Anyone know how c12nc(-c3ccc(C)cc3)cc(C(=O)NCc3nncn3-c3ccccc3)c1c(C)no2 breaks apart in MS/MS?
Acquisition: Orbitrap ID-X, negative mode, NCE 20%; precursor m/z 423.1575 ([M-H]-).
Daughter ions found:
Major:
199.0620 [C10H7N4O-],342.1242,423.1573 [C24H19N6O2-]
Moderate:
117.0454 [C7H5N2-],182.0606,223.0871 [C14H11N2O-],315.1135
Minor:
171.0669 [C9H7N4-],396.1467
